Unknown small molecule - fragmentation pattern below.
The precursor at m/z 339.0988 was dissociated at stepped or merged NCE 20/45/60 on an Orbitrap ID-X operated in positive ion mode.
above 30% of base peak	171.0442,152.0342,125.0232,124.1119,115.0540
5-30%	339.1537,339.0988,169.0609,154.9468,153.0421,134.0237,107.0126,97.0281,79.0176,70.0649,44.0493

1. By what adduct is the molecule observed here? [M+H]+
2. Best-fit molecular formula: C18H14N2O5
3. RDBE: 13
4. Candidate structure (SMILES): c1(O)cc(C=NNC(=O)c2cc3ccccc3cc2O)c(O)cc1O
5. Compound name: Hydroxy-Dynasore
